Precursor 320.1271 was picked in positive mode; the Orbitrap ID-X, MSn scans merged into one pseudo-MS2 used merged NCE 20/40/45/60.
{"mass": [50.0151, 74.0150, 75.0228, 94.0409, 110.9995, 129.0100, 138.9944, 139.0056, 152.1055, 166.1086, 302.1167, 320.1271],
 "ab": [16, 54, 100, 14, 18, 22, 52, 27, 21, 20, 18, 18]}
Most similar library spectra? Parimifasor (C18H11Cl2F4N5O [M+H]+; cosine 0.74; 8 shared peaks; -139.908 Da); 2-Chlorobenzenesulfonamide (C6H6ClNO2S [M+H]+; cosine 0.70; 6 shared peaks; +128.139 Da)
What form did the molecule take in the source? [M+H]+
What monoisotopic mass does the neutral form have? 319.1200
What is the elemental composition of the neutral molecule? C15H18ClN5O
Loss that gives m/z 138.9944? C8H15N5
Structural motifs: amide; benzene ring; pyrimidine; aryl chloride
Which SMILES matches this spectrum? c1(N(C)C)ncc(NC(=O)c2ccccc2Cl)c(N(C)C)n1
